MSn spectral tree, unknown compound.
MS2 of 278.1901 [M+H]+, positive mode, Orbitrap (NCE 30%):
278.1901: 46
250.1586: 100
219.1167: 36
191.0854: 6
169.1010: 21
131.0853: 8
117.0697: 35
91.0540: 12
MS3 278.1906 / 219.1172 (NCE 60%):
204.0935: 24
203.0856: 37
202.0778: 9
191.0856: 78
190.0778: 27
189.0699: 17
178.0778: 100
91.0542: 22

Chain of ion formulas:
C20H24N+, minus C3H9N gives C17H15+
Q: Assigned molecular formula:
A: C20H23N
Q: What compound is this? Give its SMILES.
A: CNCCCC12CCC(c3ccccc31)c1ccccc12
Q: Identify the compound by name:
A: maprotiline
